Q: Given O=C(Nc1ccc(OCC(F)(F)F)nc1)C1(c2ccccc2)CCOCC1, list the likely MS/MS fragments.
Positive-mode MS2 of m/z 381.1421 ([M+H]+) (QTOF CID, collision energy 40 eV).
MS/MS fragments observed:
# m/z (Th),intensity,Ion
381.142,100,C19H20F3N2O3+
254.105,17,C15H14N2O2+
219.038,37,C8H6F3N2O2+
193.059,25,C7H8F3N2O+
161.097,90,
143.086,37,C11H11+
131.086,42,C10H11+
117.070,25,C9H9+
110.048,30,C5H6N2O+
105.070,21,C8H9+
91.054,31,C7H7+
